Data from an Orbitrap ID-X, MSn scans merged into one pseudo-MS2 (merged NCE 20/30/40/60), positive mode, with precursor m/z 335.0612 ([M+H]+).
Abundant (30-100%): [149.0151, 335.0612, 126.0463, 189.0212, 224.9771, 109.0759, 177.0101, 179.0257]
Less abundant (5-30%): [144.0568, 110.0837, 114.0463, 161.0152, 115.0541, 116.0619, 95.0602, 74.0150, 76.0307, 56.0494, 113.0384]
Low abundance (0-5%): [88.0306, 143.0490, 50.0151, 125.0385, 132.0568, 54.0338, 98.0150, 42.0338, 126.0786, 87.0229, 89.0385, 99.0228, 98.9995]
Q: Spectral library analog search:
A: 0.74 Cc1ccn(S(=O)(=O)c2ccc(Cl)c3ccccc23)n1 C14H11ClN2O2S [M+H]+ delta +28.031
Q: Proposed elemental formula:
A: C16H15ClN2O2S
Q: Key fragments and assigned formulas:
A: 224.9771 C10H6ClO2S+, 161.0152 C10H6Cl+, 126.0463 C10H6+, 125.0385 C10H5+, 110.0837 C6H10N2+, 109.0759 C6H9N2+, 95.0602 C5H7N2+
Q: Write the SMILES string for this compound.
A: CCc1nc(C)cn1S(=O)(=O)c1ccc(Cl)c2ccccc12
